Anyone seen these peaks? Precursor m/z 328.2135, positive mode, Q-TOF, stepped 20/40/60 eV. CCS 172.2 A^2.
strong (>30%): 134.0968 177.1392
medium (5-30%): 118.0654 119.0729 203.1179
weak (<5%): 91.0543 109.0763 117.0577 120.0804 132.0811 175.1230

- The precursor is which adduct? [M+H]+
- Assigned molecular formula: C18H25N5O
- Identify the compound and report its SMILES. C1CN(C(=O)NCCc2cnn(C)c2)CCN1c1ccccc1C
